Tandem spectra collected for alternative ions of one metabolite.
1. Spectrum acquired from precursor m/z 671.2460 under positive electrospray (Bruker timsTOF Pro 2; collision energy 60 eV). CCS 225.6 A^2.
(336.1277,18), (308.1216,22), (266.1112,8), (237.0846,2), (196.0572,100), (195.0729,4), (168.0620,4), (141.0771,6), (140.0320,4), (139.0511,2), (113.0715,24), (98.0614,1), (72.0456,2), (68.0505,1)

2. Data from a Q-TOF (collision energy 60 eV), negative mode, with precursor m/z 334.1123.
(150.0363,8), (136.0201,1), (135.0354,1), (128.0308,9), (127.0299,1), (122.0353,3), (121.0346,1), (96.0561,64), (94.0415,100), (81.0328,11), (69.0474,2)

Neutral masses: 335.1194 from 671.2460 as [2M+H]+, 335.1196 from 334.1123 as [M-H]-.
FORMULA	C15H15F2N5O2
FRAGMENTS	from the [2M+H]+ precursor, 196.0572 C10H8F2NO+; 195.0729 C10H9F2N2+; 168.0620 C9H8F2N+; 141.0771 C5H9N4O+; 113.0715 C5H9N2O+
SMILES	Cn1nncc1CC(=O)NC1CC(=O)N(c2c(F)cccc2F)C1
